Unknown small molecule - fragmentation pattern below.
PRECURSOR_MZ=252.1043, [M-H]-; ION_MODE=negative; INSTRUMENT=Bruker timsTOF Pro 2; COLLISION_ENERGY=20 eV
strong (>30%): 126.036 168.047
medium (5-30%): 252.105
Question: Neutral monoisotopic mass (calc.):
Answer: 253.1114
Question: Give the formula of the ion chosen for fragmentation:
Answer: C13H15FNO3-
Question: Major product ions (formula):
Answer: 168.047 C8H7FNO2-; 126.036 C6H5FNO-
Question: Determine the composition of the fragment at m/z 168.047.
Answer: C8H7FNO2-
Question: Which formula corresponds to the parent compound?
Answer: C13H16FNO3
Question: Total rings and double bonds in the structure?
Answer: 6
Question: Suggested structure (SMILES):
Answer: O=C(CC1(O)CCCC1)Nc1c(O)cccc1F
